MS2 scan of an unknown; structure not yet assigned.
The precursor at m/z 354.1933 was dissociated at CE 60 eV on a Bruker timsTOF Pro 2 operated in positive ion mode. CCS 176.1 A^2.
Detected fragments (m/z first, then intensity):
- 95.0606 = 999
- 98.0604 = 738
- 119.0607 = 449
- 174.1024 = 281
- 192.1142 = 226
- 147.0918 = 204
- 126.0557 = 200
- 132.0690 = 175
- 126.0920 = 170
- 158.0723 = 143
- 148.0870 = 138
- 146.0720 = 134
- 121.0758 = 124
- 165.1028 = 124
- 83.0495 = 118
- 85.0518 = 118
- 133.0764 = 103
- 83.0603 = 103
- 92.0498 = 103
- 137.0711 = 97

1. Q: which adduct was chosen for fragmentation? [M+H]+
2. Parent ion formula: C19H24N5O2+
3. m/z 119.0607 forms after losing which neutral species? C12H17N3O2
4. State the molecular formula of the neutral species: C19H23N5O2
5. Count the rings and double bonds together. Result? 11
6. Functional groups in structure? amide, benzene ring, imidazole, pyrazole
7. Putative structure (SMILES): Cn1nccc1C1OCCCC1C(=O)NCCn1cnc2ccccc21
